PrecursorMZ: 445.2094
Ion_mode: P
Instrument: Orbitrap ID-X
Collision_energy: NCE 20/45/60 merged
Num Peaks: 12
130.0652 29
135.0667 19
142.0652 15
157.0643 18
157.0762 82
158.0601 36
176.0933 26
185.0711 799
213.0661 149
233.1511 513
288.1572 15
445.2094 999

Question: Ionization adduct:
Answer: [M+H]+
Question: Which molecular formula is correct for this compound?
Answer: C23H24N8O2
Question: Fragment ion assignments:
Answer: 233.1511 C11H17N6+; 213.0661 C12H9N2O2+; 185.0711 C11H9N2O+; 157.0762 C10H9N2+
Question: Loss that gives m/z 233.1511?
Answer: C12H8N2O2
Question: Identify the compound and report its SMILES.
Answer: Cc1nnc2ccc(N3CCCN(C(=O)Cn4nc(-c5ccccc5)ccc4=O)CC3)nn12
